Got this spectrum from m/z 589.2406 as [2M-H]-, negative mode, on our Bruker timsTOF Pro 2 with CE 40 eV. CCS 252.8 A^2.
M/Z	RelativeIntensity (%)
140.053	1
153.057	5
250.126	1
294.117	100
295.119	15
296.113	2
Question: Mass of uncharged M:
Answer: 295.1242
Question: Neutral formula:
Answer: C15H21NO3S
Question: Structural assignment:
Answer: CC(c1cccs1)N(C)C(=O)C1CCCC(C(=O)O)C1
